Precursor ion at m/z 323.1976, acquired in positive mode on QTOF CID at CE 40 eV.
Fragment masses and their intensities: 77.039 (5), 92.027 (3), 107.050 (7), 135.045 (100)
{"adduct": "[M+H]+", "neutral_mass": "322.1893", "precursor_ion": "C17H27N2O4+", "fragments": "135.045 C8H7O2+; 107.050 C7H7O+; 77.039 C6H5+", "diagnostic_ions": "135.045 = methylenedioxybenzyl or methoxybenzoyl, 77.039 = phenyl", "formula": "C17H26N2O4", "rdbe": "6", "groups": "amide, alcohol, methoxy, tertiary amine, benzene ring", "smiles": "C1CN(C(=O)c2ccc(OC)cc2)CCCN1CC(O)COC", "name": "(2S)-1-methoxy-3-[4-(4-methoxybenzoyl)-1,4-diazepan-1-yl]propan-2-ol"}
